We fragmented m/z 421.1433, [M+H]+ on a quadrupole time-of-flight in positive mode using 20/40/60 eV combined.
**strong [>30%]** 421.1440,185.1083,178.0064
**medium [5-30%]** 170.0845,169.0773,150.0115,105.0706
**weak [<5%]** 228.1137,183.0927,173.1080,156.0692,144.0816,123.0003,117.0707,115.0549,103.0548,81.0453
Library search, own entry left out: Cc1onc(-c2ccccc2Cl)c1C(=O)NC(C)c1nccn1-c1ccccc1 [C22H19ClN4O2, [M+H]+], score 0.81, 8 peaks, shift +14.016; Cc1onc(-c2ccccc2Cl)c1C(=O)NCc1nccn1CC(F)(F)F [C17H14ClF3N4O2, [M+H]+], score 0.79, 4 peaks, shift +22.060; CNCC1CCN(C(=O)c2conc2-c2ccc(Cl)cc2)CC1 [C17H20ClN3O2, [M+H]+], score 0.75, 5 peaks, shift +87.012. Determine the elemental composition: C23H21ClN4O2. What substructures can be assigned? amide; benzene ring; imidazole; aryl chloride. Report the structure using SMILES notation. Cc1onc(-c2ccccc2Cl)c1C(=O)NCc1nccn1CCc1ccccc1.
